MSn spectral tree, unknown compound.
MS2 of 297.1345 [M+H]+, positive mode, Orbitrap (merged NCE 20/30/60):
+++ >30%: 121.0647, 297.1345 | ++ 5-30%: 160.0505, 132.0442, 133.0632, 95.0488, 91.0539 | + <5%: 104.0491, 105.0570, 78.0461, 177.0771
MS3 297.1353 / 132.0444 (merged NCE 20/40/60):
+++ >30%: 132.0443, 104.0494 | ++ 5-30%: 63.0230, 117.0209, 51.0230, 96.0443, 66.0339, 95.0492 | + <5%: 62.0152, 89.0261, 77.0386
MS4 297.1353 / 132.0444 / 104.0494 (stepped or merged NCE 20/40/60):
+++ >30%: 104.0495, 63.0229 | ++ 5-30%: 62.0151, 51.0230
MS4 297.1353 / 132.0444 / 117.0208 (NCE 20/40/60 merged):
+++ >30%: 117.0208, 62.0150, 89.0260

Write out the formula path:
C16H17N4O2+, minus C8H11N3O gives C8H6NO+, minus CO gives C7H6N+
C16H17N4O2+, minus C8H11N3O gives C8H6NO+, minus CH3 gives C7H3NO+
Q: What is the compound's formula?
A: C16H16N4O2
Q: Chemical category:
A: Organoheterocyclic compounds / Benzotriazoles
Q: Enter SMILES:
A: COc1ccc(CNC(=O)c2ccc3c(c2)nnn3C)cc1
Q: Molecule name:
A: N-[(4-METHOXYPHENYL)METHYL]-1-METHYL-1H-1,2,3-BENZOTRIAZOLE-5-CARBOXAMIDE
